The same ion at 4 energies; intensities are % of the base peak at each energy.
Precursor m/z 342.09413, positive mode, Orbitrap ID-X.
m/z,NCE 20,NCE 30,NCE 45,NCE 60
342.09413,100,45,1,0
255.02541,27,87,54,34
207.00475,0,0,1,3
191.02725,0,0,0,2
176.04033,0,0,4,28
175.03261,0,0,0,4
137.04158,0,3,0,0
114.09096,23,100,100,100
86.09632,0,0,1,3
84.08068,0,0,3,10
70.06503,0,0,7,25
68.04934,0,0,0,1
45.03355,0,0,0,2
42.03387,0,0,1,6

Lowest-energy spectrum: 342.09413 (C14H20N3O3S2+) on top. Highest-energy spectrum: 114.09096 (C6H12NO+) on top.
{"adduct": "[M+H]+", "fragments": "255.02541 C10H11N2O2S2+, 176.04033 C9H8N2S+, 114.09096 C6H12NO+, 84.08068 C5H10N+, 70.06503 C4H8N+", "formula": "C14H19N3O3S2", "smiles": "CS(=O)(=O)c1cccc2sc(NCCN3CCOCC3)nc12"}
